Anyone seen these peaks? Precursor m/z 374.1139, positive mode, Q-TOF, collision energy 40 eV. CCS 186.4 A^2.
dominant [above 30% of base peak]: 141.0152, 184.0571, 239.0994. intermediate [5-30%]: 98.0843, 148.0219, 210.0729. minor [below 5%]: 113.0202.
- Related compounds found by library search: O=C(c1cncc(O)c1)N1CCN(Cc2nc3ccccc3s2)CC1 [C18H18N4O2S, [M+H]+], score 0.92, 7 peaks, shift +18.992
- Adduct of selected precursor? [M+H]+
- Formulas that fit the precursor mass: C14H21ClN5O3P (-1.2 ppm), C19H17F2N3OS (+1.6 ppm), C18H16FN3O5 (-2.1 ppm), C13H19N5O6S (+2.7 ppm), C16H21F2N3OS2 (-7.5 ppm); 118 CHNOPSFCl formulas within 10 ppm
- Which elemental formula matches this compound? C19H17F2N3OS
- Functional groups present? amide; tertiary amine; benzene ring; piperazine; thiazole; aryl fluoride
- Report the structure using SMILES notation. c1ccc2sc(CN3CCN(C(=O)c4ccc(F)cc4F)CC3)nc2c1
